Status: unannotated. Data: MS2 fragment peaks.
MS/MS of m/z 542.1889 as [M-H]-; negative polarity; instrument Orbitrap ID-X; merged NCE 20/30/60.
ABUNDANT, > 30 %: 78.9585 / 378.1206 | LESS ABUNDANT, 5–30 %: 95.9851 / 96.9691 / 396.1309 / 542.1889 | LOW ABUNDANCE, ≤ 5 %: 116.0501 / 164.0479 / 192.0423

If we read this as [M-H]-, the neutral should be 542.1889 + 1.0073 = 543.1962 Da.
Within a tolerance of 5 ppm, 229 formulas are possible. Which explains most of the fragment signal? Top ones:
C22H33ClF3N3O7 +0.5 ppm, 100%
C28H34ClN3O4S +0.6 ppm, 100%
C24H37Cl2F2NO6 -0.8 ppm, 100%
C21H33F3N3O8P +0.8 ppm, 100%
C23H34N3O10P -3.7 ppm, 100%
Parsimony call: C23H34N3O10P (-3.7 ppm, RDBE 9) beats C22H33ClF3N3O7, which covers the fragments equally but needs more heteroatom kinds.
Breaking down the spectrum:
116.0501 C8H6N-, loss of C15H27N2O10P
96.9691 H2O4P-, loss of C23H31N3O6; dihydrogen phosphate
95.9851 H3NO3P-, loss of C23H30N2O7
78.9585 O3P-, loss of C23H33N3O7; metaphosphate
Fragment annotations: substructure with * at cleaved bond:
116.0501 *c1c[nH]c2ccccc12
95.9851 *NP(=O)(O)O*
78.9585 *OP(*)(=O)O
Biosynthetic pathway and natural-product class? Amino acids and Peptides; Small peptides; Dipeptides
The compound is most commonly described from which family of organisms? Streptomycetaceae
Result: phosphoramidon | C23H34N3O10P | CC(C)CC(NP(=O)(O)OC1OC(C)C(O)C(O)C1O)C(=O)NC(Cc1c[nH]c2ccccc12)C(=O)O
